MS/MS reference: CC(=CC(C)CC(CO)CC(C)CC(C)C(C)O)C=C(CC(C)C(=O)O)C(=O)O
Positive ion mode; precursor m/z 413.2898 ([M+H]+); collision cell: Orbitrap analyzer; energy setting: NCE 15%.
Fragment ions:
97.1011	4%,
109.1012	6%,
123.1169	6%,
137.1326	7%,
177.1642	58%,
179.1799	10%,
189.0914	6%,
207.1021	6%,
247.1329	4%,
263.1645	7%,
281.1756	4%,
289.1802	10%,
303.1960	5%,
307.1907	9%,
313.2530	6%,
331.2636	5%,
341.2478	52%,
359.2583	100%,
377.2690	35%,
395.2795	4%
